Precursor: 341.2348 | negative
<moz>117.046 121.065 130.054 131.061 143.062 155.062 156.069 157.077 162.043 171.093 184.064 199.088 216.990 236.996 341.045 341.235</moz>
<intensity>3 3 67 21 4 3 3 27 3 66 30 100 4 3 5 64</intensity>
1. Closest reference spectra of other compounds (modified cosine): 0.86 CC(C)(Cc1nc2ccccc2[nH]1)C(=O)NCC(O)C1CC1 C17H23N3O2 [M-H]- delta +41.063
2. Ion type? [M-H]-
3. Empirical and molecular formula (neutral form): C20H30N4O
4. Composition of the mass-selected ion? C20H29N4O-
5. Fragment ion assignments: 199.088 C12H11N2O-; 184.064 C11H8N2O-; 171.093 C11H11N2-; 157.077 C10H9N2-; 130.054 C8H6N2-
6. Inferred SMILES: CN(C)CC1CCN(C(=O)C(C)(C)Cc2nc3ccccc3[nH]2)CC1
7. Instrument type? Orbitrap ID-X, MSn scans merged into one pseudo-MS2
8. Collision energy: NCE 20/40/45/60 merged
